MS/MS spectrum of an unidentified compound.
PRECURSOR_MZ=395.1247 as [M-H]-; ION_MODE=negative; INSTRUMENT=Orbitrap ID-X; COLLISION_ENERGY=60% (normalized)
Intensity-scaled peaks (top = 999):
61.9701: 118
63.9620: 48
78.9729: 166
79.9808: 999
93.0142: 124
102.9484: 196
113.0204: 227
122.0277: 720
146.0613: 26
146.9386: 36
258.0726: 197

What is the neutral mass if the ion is [M-H]-? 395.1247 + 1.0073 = 396.1320 Da.
Accurate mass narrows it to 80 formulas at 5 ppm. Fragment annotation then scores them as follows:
C10H24F3N6O3PS -0.1 ppm, 81%
C19H22F2N2O3S +0.1 ppm, 85%
C9H20F4N8O3S +1.2 ppm, 87%
C13H24N4O8S +1.2 ppm, 88%
C11H26F2N4O5S2 +1.8 ppm, 88%
Tie-break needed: C19H22F2N2O3S = C13H24N4O8S on fragment coverage. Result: C19H22F2N2O3S (+0.1 ppm, RDBE 9).
Taking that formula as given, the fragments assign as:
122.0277 C3H8NO2S-, loss of C16H13F2NO
113.0204 C6H3F2-, loss of C13H18N2O3S
93.0142 C6H2F-, loss of C13H19FN2O3S
79.9808 H2NO2S-, loss of C19H19F2NO
78.9729 HNO2S-, loss of C19H20F2NO
Annotation: CC(CNS(=O)(=O)C(C)C)c1ccc(NC(=O)c2cc(F)cc(F)c2)cc1, C19H22F2N2O3S
Can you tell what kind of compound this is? Benzene and substituted derivatives / Anilides
